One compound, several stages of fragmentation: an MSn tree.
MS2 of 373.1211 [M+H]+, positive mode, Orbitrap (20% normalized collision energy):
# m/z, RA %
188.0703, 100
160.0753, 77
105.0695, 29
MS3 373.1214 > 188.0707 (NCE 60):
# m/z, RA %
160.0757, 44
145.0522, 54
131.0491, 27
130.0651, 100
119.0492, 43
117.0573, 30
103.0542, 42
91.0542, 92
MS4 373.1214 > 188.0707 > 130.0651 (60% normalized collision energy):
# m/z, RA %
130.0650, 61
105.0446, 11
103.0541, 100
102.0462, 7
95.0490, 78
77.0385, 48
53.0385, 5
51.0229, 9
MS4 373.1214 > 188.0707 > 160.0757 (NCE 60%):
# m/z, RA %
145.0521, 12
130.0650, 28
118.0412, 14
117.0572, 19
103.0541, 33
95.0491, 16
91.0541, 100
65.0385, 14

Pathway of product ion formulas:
C19H21N2O4S+ -(C8H11NO2S)-> C11H10NO2+ -(C2H2O2)-> C9H8N+
C19H21N2O4S+ -(C8H11NO2S)-> C11H10NO2+ -(CO)-> C10H10NO+
Provide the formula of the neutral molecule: C19H20N2O4S. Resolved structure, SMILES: Cc1ccccc1CS(=O)(=O)NC(=O)CN1CCc2ccccc2C1=O.
